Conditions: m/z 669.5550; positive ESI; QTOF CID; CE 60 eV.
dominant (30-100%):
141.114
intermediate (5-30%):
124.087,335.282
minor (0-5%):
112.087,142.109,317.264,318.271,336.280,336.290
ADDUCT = [2M+H]+
FORMULA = C19H34N4O
FRAGMENTS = 335.282 C19H35N4O+, 141.114 C6H13N4+, 124.087 C6H10N3+
SMILES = CC(C)(CC)C1CCC(CC(=O)NCC(C)c2nncn2C)CC1
